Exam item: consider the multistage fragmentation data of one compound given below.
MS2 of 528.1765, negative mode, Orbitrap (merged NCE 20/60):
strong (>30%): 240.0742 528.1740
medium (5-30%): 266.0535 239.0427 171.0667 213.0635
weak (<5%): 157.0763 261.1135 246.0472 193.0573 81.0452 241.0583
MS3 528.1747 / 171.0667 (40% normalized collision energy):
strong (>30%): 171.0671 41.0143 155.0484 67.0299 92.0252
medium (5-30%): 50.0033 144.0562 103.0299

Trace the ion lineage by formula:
C28H21F3N7O-, minus C19H14F3N3O gives C9H7N4-
Adduct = [M-H]-
Formula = C28H22F3N7O
Class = Anilides
Smiles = Cc1cn(-c2cc(NC(=O)c3ccc(C)c(Nc4nccc(-c5cccnc5)n4)c3)cc(C(F)(F)F)c2)cn1
Name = Nilotinib
